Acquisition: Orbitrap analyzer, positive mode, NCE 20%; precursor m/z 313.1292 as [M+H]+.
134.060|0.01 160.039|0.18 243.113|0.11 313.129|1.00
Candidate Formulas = C12H21FO8 (-0.4 ppm), C16H16N4O3 (-1.0 ppm), C13H25FO3S2 (-3.2 ppm), C13H17FN4O4 (-4.7 ppm); 23 CHNOPSFCl formulas within 5 ppm
Formula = C16H16N4O3
Fragments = 243.113 C14H15N2O2+; 160.039 C9H6NO2+
Smiles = Cc1ccc2oc(C(=O)N3CCCCC3c3ncon3)cc2n1
